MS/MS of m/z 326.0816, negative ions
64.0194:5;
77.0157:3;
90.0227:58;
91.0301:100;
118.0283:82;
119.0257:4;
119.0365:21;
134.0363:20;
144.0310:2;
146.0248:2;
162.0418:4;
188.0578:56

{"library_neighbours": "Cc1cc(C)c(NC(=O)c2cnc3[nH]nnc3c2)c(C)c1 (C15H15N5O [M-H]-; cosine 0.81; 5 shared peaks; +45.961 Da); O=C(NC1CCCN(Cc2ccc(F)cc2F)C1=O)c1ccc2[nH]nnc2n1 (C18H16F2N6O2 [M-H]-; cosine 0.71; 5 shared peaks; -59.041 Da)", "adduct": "[M-H]-", "candidate_formulas": "C16H14ClN5O (+0.6 ppm), C10H19Cl2F4N3 (-1.0 ppm), C9H19ClN5O4P (+7.8 ppm); 68 CHNOPSFCl formulas within 10 ppm", "formula": "C16H14ClN5O", "fragments": "188.0578 C8H6N5O-; 119.0365 C5H3N4-; 64.0194 C4H2N-", "smiles": "O=C(NC1CC(c2ccc(Cl)cc2)C1)c1cnc2[nH]nnc2c1", "name": "N-[(1r,3r)-3-(4-chlorophenyl)cyclobutyl]-3H-[1,2,3]triazolo[4,5-b]pyridine-6-carboxamide", "instrument": "Bruker timsTOF Pro 2", "collision_energy": "60 eV", "ccs": "189.0"}
